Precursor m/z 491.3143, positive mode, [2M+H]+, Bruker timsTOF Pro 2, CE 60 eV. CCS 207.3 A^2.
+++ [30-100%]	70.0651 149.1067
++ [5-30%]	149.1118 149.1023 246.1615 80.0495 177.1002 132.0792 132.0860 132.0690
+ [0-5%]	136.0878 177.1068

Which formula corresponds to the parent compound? C14H19N3O. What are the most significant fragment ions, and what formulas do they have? 246.1615 C14H20N3O+; 149.1067 C9H13N2+; 70.0651 C4H8N+. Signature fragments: 70.0651 = pyrrolinium (proline/pyrrolidine immonium). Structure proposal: C1CC(c2cccnc2)N(C(=O)C2CCCN2)C1.
